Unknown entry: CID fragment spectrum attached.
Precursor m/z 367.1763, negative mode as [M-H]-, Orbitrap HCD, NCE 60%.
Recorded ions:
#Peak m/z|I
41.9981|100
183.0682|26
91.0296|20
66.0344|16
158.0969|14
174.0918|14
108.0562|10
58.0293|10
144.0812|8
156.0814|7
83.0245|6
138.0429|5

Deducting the [M-H]- adduct from the precursor gives 367.1763 + 1.0073 = 368.1836 Da.
Mass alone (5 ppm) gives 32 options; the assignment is C20H24N4O3, error -3.4 ppm, RDBE 11.
Diagnostic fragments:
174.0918 C11H12NO-, loss of C9H11N3O2
158.0969 C11H12N-, loss of C9H11N3O3
156.0814 C11H10N-, loss of C9H13N3O3
144.0812 C10H10N-, loss of C10H13N3O3
108.0562 C5H6N3-, loss of C15H17NO3
91.0296 C5H3N2-, loss of C15H20N2O3
66.0344 C4H4N-, loss of C16H19N3O3
58.0293 C2H4NO-, loss of C18H19N3O2
41.9981 CNO-, loss of C19H23N3O2; cyanate
Substructures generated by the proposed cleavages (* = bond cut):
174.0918 *Cc1cccc2c(CC(*)=O)c[nH]c12
158.0969 *Cc1c[nH]c2c(CC)cccc12
156.0814 *Cc1c[nH]c2c(CC)cccc12
144.0812 *c1c[nH]c2c(CC)cccc12
Final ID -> CCc1cccc2c(CC(=O)N3CC(OC)CC3c3nnc(C)o3)c[nH]c12 | C20H24N4O3
A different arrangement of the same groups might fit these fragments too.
